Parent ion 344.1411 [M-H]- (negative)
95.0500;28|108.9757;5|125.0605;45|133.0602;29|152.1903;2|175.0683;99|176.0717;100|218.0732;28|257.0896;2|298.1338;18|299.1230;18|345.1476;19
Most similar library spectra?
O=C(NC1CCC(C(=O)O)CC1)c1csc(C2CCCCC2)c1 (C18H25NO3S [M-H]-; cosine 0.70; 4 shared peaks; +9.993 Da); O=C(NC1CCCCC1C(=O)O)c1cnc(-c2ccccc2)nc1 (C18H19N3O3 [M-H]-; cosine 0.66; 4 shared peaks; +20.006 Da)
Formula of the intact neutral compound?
C18H20FN3O3
Assigned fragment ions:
298.1338 C17H17FN3O-; 218.0732 C11H9FN3O-; 175.0683 C10H8FN2-; 125.0605 C7H9O2-; 95.0500 C6H7O-
Neutral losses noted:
CH2O2 (formic acid (or H2O + CO)) to 298.1338
Substructure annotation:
carboxylic acid; amide; benzene ring; pyrazole; aryl fluoride
Compound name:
1-[5-(4-fluorophenyl)-1-methyl-1H-pyrazole-3-amido]cyclohexane-1-carboxylic acid
Give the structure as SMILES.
O=C(O)C1(NC(=O)c2cc(-c3ccc(F)cc3)n(C)n2)CCCCC1
Instrument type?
Bruker timsTOF Pro 2
Collision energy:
40 eV
CCS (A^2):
262.6
